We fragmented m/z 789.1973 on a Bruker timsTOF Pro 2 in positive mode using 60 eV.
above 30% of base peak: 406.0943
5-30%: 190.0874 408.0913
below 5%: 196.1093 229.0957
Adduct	[2M+Na]+
Formula	C20H18ClN3O3
Fragments	190.0874 C11H12NO2+
Groups	amide; carbamate; benzene ring; indole; aryl chloride
Smiles	C1COC(=O)N1c1cccc(C(C)NC(=O)c2cc3cc(Cl)ccc3[nH]2)c1
